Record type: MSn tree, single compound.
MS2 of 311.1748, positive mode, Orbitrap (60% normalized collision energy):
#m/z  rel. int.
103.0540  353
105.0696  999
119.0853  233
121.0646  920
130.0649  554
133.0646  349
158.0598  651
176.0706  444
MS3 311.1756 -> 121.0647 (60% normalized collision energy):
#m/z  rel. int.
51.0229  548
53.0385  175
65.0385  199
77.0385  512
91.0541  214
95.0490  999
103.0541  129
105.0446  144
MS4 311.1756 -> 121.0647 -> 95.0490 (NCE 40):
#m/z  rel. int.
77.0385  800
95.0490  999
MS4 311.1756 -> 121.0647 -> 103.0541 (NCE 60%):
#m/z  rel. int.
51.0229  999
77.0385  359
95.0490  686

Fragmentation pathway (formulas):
C19H23N2O2+ -(C11H14N2O)-> C8H9O+ -(C2H2)-> C6H7O+
C19H23N2O2+ -(C11H14N2O)-> C8H9O+ -(H2O)-> C8H7+
Adduct	[M+H]+
Formula	C19H22N2O2
Smiles	c1cc2c(cc1O)CN(C(=O)NCCc1cccc(C)c1)CC2
